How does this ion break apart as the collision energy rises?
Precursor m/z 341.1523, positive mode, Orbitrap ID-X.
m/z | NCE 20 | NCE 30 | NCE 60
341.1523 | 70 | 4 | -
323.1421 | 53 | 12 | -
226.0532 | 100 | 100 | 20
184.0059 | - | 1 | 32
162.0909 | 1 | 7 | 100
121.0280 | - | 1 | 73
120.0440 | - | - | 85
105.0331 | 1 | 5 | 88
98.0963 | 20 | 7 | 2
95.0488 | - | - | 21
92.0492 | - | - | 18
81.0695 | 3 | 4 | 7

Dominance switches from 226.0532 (C10H12NO3S+) to 162.0909 (C10H12NO+) across the collision energy range.
ADDUCT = [M+H]+
FRAGMENTS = 323.1421 C16H23N2O3S+, 226.0532 C10H12NO3S+, 184.0059 C7H6NO3S+, 162.0909 C10H12NO+, 120.0440 C7H6NO+, 105.0331 C7H5O+, 98.0963 C6H12N+, 95.0488 C6H7O+
FORMULA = C16H24N2O4S
SMILES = CC(C)NS(=O)(=O)c1ccc(C(=O)N2CCC(C)C(O)C2)cc1
NAME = 4-(3-hydroxy-4-methylpiperidine-1-carbonyl)-N-(propan-2-yl)benzene-1-sulfonamide
